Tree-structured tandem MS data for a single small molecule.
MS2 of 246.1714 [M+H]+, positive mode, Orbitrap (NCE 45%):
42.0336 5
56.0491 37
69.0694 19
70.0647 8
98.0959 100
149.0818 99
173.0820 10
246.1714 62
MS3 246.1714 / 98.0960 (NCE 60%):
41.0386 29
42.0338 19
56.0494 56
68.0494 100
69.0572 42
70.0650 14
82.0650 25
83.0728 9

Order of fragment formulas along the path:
C13H20N5+, minus C7H8N4 gives C6H12N+
1. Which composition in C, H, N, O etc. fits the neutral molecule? C13H19N5
2. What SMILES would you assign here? CC1CCNCC1N(C)c1ncnc2[nH]ccc12
